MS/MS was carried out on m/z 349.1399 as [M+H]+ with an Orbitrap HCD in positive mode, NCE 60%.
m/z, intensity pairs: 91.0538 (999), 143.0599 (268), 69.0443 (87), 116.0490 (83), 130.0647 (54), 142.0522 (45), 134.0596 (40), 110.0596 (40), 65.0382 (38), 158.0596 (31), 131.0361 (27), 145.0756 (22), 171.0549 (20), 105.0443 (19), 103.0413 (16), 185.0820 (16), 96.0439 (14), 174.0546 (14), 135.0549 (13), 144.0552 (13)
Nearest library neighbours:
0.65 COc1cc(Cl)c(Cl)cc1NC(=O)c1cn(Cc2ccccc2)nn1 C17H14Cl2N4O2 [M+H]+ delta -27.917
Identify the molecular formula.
C18H16N6O2
Can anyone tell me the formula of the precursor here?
C18H17N6O2+
Note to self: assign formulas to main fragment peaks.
143.0599 C9H7N2+; 130.0647 C9H8N+; 91.0538 C7H7+
Which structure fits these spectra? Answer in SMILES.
n12nnnc1NC(C)=C(C(=O)OCc1ccccc1)C2c1ccccn1
